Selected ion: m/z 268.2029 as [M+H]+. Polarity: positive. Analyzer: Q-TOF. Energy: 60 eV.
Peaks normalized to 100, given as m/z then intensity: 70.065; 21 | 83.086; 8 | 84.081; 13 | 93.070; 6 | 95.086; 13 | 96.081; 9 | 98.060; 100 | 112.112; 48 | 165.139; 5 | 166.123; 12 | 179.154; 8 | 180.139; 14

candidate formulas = C11H26FN3O3 (-0.7 ppm), C7H25N9S (+1.0 ppm), C14H25N3O2 (+3.5 ppm), C9H26ClN7 (+6.7 ppm), C7H22FN9O (+9.3 ppm)
formula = C14H25N3O2
fragments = 112.112 C7H14N+, 98.060 C5H8NO+, 70.065 C4H8N+
diagnostic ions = 84.081 = tetrahydropyridinium (piperidine type); 70.065 = pyrrolinium (proline/pyrrolidine immonium)
smiles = CC(=O)N1CCC(C(=O)N2CCCC(C)C2CN)C1
name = 1-{3-[2-(aminomethyl)-3-methylpiperidine-1-carbonyl]pyrrolidin-1-yl}ethan-1-one
